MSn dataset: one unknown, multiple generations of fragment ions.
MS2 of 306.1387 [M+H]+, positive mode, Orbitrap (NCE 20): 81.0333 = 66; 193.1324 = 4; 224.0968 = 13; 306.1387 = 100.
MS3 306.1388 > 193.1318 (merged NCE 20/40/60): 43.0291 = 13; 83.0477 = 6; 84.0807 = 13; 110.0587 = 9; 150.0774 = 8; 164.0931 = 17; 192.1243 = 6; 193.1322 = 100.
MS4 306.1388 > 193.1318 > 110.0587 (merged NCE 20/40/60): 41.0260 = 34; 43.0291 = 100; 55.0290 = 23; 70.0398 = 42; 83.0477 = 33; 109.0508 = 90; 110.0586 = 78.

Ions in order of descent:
C14H20N5OS+ -(C5H5OS)-> C9H15N5+ -(C5H9N)-> C4H6N4+
1. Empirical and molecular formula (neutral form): C14H19N5OS
2. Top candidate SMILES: Nc1nc(CSCc2ccco2)nc(N2CCCCC2)n1
